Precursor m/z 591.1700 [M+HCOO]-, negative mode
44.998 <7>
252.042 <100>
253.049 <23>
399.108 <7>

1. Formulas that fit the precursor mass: C25H36Cl2N2O5S (-0.7 ppm), C25H37ClFN2O2PS2 (+2.1 ppm), C27H30O12 (-3.5 ppm), C30H31N2O4PS (-4.4 ppm); 300 CHNOPSFCl formulas within 5 ppm
2. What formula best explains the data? C27H30O12
3. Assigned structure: CC1OC(Oc2ccc(-c3coc4cc(OC5OC(C)C(O)C(O)C5O)ccc4c3=O)cc2)C(O)C(O)C1O
4. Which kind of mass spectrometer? Orbitrap ID-X
5. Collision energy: NCE 60
